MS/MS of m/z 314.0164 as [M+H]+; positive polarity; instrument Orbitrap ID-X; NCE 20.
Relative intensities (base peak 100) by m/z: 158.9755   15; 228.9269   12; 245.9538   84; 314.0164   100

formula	C14H13Cl2NOS
smiles	O=C(NC1CCCC1)c1sc2cc(Cl)ccc2c1Cl
name	3,6-dichloro-N-cyclopentyl-1-benzothiophene-2-carboxamide
